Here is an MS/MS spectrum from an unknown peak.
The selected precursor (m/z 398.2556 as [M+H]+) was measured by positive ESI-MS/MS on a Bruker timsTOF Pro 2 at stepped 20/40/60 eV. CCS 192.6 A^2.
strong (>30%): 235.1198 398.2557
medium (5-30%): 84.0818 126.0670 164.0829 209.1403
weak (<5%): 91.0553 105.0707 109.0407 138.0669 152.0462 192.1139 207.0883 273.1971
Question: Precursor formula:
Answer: C22H32N5O2+
Question: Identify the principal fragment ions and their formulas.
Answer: 235.1198 C11H15N4O2+, 209.1403 C10H17N4O+, 164.0829 C8H10N3O+, 126.0670 C5H8N3O+, 84.0818 C5H10N+
Question: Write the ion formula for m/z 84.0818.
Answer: C5H10N+
Question: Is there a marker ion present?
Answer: 84.0818 = tetrahydropyridinium (piperidine type)
Question: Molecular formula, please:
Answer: C22H31N5O2
Question: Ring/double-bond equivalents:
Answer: 10
Question: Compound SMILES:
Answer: COc1ccnc(NC2CCN(C(=O)NCC(C)(C)Cc3ccccc3)CC2)n1
